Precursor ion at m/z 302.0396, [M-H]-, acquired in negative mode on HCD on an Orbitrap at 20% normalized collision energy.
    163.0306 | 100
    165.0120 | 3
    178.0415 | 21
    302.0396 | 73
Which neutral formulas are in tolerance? C11H14ClF4NS (-0.9 ppm), C9H10F5N3OS (+1.3 ppm), C15H11FNO3P (+2.7 ppm), C14H10FN3O2S (-3.0 ppm), C8H15ClFN3O4S (+4.3 ppm); 29 CHNOPSFCl formulas within 5 ppm. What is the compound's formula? C14H10FN3O2S. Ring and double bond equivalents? 11. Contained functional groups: amide; benzene ring; thiophene; aryl fluoride. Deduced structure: O=C(Nc1nnc(Cc2cccs2)o1)c1ccc(F)cc1.
